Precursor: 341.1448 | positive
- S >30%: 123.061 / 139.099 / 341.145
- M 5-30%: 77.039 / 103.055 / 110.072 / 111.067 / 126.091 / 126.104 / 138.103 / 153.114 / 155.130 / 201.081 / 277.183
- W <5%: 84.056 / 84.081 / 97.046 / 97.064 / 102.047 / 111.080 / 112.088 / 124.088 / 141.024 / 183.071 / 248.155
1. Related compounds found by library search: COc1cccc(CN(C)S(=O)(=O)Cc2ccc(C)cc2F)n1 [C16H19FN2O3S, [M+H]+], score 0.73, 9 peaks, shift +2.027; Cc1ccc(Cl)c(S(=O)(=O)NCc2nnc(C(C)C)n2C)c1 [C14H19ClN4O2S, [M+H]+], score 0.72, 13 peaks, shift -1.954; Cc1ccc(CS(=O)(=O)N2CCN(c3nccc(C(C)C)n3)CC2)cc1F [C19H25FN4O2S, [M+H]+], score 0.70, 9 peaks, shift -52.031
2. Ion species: [M+H]+
3. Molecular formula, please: C15H21FN4O2S
4. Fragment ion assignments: 201.081 C7H13N4OS+, 155.130 C7H15N4+, 126.104 C6H12N3+, 123.061 C8H8F+, 77.039 C6H5+
5. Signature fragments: 77.039 = phenyl
6. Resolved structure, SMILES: Cc1ccc(CS(=O)(=O)NCc2nnc(C(C)C)n2C)cc1F
7. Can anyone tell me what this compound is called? 1-(3-fluoro-4-methylphenyl)-N-{[4-methyl-5-(propan-2-yl)-4H-1,2,4-triazol-3-yl]methyl}methanesulfonamide
8. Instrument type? Bruker timsTOF Pro 2
9. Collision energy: stepped 20/40/60 eV
10. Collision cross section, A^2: 176.8
